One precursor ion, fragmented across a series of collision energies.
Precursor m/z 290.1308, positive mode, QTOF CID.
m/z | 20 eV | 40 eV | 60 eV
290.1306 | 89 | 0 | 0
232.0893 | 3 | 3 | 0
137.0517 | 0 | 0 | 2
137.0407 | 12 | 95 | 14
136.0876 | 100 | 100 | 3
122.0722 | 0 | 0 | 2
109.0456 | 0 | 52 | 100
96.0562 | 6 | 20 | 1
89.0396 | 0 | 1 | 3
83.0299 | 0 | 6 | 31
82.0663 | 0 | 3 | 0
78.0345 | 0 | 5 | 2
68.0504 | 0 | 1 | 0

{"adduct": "[M+H]+", "formula": "C15H16FN3O2", "smiles": "C1(n2c(C)nnc2COC(=O)c2ccc(C)c(F)c2)CC1", "name": "(4-cyclopropyl-5-methyl-4H-1,2,4-triazol-3-yl)methyl 3-fluoro-4-methylbenzoate"}
